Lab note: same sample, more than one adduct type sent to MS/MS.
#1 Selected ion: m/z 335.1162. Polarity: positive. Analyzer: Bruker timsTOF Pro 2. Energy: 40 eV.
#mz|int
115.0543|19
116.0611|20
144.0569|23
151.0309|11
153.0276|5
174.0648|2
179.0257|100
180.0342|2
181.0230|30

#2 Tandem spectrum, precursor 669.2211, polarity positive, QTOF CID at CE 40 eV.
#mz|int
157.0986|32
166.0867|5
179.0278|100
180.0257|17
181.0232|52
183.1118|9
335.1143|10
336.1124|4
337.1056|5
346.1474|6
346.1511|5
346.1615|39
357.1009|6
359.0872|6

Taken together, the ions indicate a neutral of 334.1089 from 335.1162 as [M+H]+, 334.1069 from 669.2211 as [2M+H]+.
- Anyone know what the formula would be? C17H19ClN2O3
- For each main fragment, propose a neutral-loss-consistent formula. from the [M+H]+ precursor, 179.0257 C10H8ClO+; 151.0309 C9H8Cl+; 116.0611 C9H8+; 115.0543 C9H7+
- Resolved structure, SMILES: CCN1CC(C(=O)NC(C)c2cc3cc(Cl)ccc3o2)CC1=O
